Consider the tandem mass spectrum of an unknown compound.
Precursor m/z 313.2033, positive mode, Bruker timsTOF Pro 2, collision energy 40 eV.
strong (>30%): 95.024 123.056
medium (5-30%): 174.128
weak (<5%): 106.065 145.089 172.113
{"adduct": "[M+H]+", "precursor_ion": "C18H25N4O+", "fragments": "174.128 C12H16N+, 145.089 C10H11N+, 123.056 C6H7N2O+, 95.024 C4H3N2O+", "formula": "C18H24N4O", "rdbe": "9", "smiles": "n1cc(C(=O)NCC2CCN(c3ccccc3)CC2)cn1CC"}
